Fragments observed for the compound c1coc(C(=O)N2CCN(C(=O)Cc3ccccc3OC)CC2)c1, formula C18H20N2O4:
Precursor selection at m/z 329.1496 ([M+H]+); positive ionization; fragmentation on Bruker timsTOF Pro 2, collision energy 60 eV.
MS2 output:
91.055 999 C7H7+
93.071 41 C7H9+
95.014 825 C5H3O2+
121.066 114 C8H9O+
138.056 74 C7H8NO2+
164.071 25 C9H10NO2+
CCS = 178.2
